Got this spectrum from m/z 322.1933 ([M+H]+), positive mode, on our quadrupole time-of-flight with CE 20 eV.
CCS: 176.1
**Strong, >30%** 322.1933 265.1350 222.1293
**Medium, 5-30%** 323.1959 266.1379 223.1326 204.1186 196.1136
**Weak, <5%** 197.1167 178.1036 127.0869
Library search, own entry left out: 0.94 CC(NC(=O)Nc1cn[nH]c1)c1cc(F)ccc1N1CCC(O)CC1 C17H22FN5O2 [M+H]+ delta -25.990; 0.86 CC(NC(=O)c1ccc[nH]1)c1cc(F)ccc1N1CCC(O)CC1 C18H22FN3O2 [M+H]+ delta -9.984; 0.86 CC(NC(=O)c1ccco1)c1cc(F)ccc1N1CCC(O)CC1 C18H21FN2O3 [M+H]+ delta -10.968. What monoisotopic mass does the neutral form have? 321.1853. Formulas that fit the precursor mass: C17H24FN3O2 (+2.4 ppm), C16H29ClFNO2 (-3.3 ppm), C17H27N3OS (-4.5 ppm), C12H27N5O3S (+8.0 ppm), C15H32NO2PS (-9.7 ppm); 17 CHNOPSFCl formulas within 10 ppm. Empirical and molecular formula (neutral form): C17H24FN3O2. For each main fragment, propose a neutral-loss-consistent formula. 265.1350 C14H18FN2O2+; 222.1293 C13H17FNO+; 196.1136 C11H15FNO+. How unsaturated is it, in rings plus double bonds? 7. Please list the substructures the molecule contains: alcohol; aniline nitrogen; urea; benzene ring; piperidine; aryl fluoride. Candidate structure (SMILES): C1CN(c2ccc(F)cc2C(C)NC(=O)NCC=C)CCC1O.
